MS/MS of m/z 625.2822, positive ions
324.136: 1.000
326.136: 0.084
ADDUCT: [2M+Na]+
FORMULA: C13H23N3O3S
INSTRUMENT: Bruker timsTOF Pro 2
COLLISION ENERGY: 60 eV
CCS: 256.5
